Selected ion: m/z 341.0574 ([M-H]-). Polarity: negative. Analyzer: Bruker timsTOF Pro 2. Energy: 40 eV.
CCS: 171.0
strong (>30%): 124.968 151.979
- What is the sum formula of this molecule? C15H13F3N2O2S
- Determine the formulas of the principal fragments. 151.979 C4HF3NS-
- Loss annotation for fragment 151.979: C11H11NO2
- What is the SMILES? O=C(NC1CCCOc2ccccc21)c1scnc1C(F)(F)F
